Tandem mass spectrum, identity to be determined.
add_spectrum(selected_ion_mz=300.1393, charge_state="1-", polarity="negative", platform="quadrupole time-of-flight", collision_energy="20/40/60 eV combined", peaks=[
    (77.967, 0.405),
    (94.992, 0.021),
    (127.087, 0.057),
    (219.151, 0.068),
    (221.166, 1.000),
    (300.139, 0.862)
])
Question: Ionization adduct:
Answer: [M-H]-
Question: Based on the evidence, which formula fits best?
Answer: C13H23N3O3S
Question: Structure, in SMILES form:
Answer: NS(=O)(=O)N1CCC(C(=O)NC(C2CC2)C2CC2)CC1
Question: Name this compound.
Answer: N-(dicyclopropylmethyl)-1-sulfamoylpiperidine-4-carboxamide
